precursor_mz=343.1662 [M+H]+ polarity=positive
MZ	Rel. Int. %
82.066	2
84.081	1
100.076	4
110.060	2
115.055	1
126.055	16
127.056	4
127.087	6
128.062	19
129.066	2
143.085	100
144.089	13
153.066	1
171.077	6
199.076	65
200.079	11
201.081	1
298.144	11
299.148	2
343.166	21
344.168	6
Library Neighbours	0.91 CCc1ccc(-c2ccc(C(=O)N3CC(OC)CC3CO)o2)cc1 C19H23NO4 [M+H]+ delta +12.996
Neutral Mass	342.1580
Formula	C19H22N2O4
Fragments	298.144 C18H20NO3+, 199.076 C13H11O2+, 171.077 C7H11N2O3+, 143.085 C11H11+, 128.062 C10H8+, 127.087 C6H11N2O+, 126.055 C6H8NO2+, 100.076 C5H10NO+
Neutral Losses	CH3NO (formamide (or NH3 + CO)) to 298.144
Rdbe	10
Smiles	CCc1ccc(-c2ccc(C(=O)N3CCCC(O)(C(N)=O)C3)o2)cc1
Instrument	Bruker timsTOF Pro 2
Collision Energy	stepped 20/40/60 eV
Ccs	186.1
